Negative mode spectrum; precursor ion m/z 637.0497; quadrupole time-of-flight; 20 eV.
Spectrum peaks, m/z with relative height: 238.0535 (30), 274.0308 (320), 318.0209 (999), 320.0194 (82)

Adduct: [2M-H]-
Neutral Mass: 319.0281
Formula: C12H14ClNO5S
Precursor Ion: C24H27Cl2N2O10S2-
Smiles: OC(=O)c1ccc(S(=O)(=O)NCC2(C)COC2)cc1Cl
